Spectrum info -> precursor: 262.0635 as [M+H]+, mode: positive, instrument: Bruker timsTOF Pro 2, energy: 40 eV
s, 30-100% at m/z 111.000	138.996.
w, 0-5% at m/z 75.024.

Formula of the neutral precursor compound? C14H12ClNO2. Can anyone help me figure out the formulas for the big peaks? 138.996 C7H4ClO+, 111.000 C6H4Cl+, 75.024 C6H3+. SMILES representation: COc1ccccc1NC(=O)c1ccccc1Cl. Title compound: 2-chloro-N-(2-methoxyphenyl)benzamide.
